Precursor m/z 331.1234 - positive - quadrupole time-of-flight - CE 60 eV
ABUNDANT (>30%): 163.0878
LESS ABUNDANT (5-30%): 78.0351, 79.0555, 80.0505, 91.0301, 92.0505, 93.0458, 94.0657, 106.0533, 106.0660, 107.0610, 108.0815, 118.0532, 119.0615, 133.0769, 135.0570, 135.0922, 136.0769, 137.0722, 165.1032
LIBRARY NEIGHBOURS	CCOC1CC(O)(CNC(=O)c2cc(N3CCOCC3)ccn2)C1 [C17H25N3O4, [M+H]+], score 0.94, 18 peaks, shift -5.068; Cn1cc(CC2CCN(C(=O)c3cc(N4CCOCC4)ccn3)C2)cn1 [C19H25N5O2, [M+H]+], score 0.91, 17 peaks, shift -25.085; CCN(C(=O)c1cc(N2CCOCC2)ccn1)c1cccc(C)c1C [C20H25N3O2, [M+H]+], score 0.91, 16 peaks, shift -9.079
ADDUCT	[M+H]+
CANDIDATE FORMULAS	C16H18N4O2S (+3.3 ppm), C15H22O6S (+7.3 ppm), C14H28Cl2O2S (-7.8 ppm), C18H19ClN2O2 (+7.9 ppm); 66 CHNOPSFCl formulas within 10 ppm
FORMULA	C16H18N4O2S
FRAGMENTS	163.0878 C9H11N2O+; 137.0722 C7H9N2O+; 119.0615 C7H7N2+
SMILES	C1(c2csc(NC(=O)c3cc(N4CCOCC4)ccn3)n2)CC1
